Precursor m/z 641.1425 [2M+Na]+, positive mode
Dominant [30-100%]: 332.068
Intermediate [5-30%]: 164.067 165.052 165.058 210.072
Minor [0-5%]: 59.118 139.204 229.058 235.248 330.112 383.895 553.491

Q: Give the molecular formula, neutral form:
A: C15H16ClNO4
Q: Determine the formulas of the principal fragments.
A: 210.072 C8H13NNaO4+; 164.067 C7H11NNaO2+
Q: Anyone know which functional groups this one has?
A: carboxylic acid, amide, benzene ring, aryl chloride
Q: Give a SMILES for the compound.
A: O=C(O)C(NC(=O)C1CC2CCC1O2)c1ccc(Cl)cc1
Q: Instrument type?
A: Bruker timsTOF Pro 2
Q: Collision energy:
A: 60 eV
Q: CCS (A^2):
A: 253.0
